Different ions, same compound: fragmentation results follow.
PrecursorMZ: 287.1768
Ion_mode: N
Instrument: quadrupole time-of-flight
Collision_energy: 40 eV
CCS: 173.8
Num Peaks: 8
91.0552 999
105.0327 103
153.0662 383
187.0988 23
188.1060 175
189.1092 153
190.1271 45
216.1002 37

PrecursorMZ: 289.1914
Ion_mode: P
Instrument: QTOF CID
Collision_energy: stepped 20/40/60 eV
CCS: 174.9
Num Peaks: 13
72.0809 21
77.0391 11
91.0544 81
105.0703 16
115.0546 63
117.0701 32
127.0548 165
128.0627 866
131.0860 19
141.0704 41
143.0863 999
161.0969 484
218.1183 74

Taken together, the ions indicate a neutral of 288.1841 from 287.1768 as [M-H]-; 288.1841 from 289.1914 as [M+H]+.
formula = C17H24N2O2
fragments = from the [M+H]+ precursor, 161.0969 C11H13O+; 143.0863 C11H11+; 128.0627 C10H8+; 127.0548 C10H7+; 91.0544 C7H7+
smiles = CC(C)Cc1ccccc1C(=O)NCC(=O)NCC1CC1
